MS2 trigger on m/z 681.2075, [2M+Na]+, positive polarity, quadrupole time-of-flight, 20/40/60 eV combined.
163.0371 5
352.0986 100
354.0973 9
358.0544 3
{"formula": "C18H19NO3S", "precursor_ion": "C36H38N2NaO6S2+", "fragments": "352.0986 C18H19NNaO3S+; 163.0371 C7H8NaO3+", "smiles": "O=C(O)C1CCC(C(=O)N(Cc2ccsc2)c2ccccc2)C1"}
